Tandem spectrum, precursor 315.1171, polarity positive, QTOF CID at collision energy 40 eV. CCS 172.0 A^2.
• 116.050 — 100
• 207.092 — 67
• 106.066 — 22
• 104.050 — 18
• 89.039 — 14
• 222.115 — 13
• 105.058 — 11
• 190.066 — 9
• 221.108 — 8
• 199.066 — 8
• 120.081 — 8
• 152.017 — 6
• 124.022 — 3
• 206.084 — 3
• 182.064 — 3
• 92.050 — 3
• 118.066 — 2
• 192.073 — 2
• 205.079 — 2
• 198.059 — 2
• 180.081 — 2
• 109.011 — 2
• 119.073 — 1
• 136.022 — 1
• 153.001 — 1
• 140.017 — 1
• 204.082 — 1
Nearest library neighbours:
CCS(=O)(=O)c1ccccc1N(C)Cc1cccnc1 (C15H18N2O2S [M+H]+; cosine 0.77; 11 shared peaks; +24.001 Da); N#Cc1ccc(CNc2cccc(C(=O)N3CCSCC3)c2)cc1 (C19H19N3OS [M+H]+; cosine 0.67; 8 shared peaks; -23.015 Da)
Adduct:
[M+H]+
Formula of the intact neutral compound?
C17H18N2O2S
Which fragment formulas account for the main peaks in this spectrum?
207.092 C14H11N2+, 116.050 C8H6N+, 106.066 C7H8N+, 104.050 C7H6N+, 89.039 C7H5+
Predicted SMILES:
CCS(=O)(=O)c1ccccc1N(C)Cc1ccc(C#N)cc1
